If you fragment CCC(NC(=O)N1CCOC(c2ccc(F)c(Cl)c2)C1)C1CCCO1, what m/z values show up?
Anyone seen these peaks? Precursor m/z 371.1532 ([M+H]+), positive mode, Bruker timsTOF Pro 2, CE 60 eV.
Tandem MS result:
S (> 30 %): 135.049 136.057 137.065 143.007 146.054 148.056 157.022 162.072 171.025 172.032
M (5–30 %): 163.080 180.002
